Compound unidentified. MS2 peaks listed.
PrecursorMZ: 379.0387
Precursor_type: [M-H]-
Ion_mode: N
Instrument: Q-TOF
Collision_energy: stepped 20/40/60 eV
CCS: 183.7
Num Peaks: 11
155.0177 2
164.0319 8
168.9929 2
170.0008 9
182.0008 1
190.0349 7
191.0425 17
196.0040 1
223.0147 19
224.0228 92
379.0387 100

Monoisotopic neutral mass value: 380.0465. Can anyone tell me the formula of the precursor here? C17H13F2N2O2S2-. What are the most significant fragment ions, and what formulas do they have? 223.0147 C10H5F2N2S-. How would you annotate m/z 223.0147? C10H5F2N2S-. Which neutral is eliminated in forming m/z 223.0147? C7H8O2S. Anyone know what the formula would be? C17H14F2N2O2S2. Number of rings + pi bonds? 11. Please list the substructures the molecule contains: aniline nitrogen, sulfonamide, benzene ring, thiazole, aryl fluoride. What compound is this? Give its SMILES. O=S(=O)(Cc1ccccc1)Nc1ncc(Cc2ccc(F)c(F)c2)s1.
